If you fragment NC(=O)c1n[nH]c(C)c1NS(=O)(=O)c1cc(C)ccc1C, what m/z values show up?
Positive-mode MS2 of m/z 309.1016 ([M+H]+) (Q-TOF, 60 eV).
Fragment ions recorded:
140.0690(0.12) 133.0645(0.08) 130.0665(0.04) 123.0433(1.00) 105.0700(0.69) 103.0546(0.20) 96.0558(0.93) 92.0622(0.04) 91.0543(0.22) 79.0545(0.28) 77.0388(0.43) 70.0526(0.14)
CCS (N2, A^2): 163.9
